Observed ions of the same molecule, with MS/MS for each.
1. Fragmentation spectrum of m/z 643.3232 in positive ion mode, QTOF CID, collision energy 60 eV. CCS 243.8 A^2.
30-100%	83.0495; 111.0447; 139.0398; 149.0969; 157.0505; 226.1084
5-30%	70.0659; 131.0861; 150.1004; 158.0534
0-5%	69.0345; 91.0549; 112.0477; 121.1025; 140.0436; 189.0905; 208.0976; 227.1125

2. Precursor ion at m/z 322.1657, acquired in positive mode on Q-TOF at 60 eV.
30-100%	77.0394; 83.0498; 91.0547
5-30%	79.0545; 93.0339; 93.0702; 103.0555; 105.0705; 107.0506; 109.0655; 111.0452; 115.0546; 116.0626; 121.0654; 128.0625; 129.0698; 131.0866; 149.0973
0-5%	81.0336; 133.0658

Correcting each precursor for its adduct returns 321.1580 from 643.3232 as [2M+H]+, 321.1584 from 322.1657 as [M+H]+.
Candidate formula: C17H23NO5
Assigned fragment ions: from the [2M+H]+ precursor, 157.0505 C7H9O4+; 149.0969 C10H13O+; 139.0398 C7H7O3+; 111.0447 C6H7O2+; 83.0495 C5H7O+
What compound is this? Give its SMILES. CCc1ccc(C2CCCN2C(=O)C2=CC(O)C(O)C(O)C2)o1
